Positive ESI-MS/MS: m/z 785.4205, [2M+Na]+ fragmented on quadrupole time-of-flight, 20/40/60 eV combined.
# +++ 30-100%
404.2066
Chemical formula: C21H27N5O2.
